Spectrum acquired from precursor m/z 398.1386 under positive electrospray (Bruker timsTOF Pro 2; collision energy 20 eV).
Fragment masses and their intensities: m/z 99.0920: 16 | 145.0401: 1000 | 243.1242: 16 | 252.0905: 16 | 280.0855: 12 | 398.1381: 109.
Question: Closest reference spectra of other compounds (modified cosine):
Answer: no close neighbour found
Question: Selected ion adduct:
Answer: [M+H]+
Question: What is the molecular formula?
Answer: C20H20ClN5O2
Question: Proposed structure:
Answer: O=C(CN1CCN(C(=O)c2cnn3ccccc23)CC1)Nc1ccccc1Cl
Question: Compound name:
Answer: N-(2-chlorophenyl)-2-(4-{pyrazolo[1,5-a]pyridine-3-carbonyl}piperazin-1-yl)acetamide
